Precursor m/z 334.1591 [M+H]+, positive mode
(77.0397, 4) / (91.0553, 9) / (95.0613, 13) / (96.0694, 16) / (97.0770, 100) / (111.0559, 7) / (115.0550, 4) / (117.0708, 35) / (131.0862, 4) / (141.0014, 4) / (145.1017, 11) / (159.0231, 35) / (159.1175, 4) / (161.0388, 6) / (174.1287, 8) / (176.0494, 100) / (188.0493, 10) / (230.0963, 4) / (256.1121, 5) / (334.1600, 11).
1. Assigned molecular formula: C17H23N3O2S
2. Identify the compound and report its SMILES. Cc1cnn(C)c1S(=O)(=O)N1CC(C)(C)CC1c1ccccc1
3. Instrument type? Bruker timsTOF Pro 2
4. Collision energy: 40 eV
5. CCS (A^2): 172.9
